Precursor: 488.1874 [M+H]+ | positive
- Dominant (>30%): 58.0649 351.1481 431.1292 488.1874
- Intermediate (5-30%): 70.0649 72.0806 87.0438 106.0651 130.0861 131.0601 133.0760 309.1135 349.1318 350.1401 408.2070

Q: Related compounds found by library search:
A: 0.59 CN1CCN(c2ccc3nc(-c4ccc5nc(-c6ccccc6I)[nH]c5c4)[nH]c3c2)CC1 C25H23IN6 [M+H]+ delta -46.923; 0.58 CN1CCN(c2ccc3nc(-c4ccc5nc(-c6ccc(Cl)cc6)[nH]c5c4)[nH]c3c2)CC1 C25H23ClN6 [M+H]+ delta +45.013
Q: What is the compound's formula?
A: C25H25N7O2S
Q: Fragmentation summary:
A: 431.1292 C22H19N6O2S+; 408.2070 C25H24N6+; 72.0806 C4H10N+; 70.0649 C4H8N+; 58.0649 C3H8N+
Q: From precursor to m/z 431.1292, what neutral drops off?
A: C3H7N
Q: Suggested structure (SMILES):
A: CN1CCN(c2ccc3nc(-c4ccc5nc(-c6ccc(S(N)(=O)=O)cc6)[nH]c5c4)[nH]c3c2)CC1
Q: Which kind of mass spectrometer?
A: Orbitrap ID-X, MSn scans merged into one pseudo-MS2
Q: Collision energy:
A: merged NCE 20/40/60
